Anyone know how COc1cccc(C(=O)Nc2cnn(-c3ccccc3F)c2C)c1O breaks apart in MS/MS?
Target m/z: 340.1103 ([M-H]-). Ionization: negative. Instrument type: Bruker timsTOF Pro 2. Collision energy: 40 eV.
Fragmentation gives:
abundant (30-100%) | 325.0875, 141.0462, 136.0167, 108.0222
less abundant (5-30%) | 324.0780, 308.0841, 280.0654, 173.0531, 169.0637
low abundance (0-5%) | 297.0901, 161.0521, 91.0208
CCS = 184.2
